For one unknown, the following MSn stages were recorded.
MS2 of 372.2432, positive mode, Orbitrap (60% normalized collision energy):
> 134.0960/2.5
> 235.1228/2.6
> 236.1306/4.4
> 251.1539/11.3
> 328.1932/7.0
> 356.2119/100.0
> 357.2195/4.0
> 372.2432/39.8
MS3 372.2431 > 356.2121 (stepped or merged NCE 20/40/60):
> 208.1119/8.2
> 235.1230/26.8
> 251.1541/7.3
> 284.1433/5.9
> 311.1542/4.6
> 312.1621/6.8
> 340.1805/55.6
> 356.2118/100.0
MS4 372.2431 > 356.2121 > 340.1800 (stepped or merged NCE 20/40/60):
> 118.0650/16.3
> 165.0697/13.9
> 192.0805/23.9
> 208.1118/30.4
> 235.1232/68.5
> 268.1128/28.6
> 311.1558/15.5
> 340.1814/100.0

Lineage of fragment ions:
C25H30N3+ -(CH4)-> C24H26N3+ -(CH4)-> C23H22N3+
- Determine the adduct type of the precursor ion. [M]+
- MolecularFormula: C25H30N3+
- Elucidated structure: CN(C)c1ccc(C(=C2C=CC(=[N+](C)C)C=C2)c2ccc(N(C)C)cc2)cc1
- Assigned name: Gentian violet cation
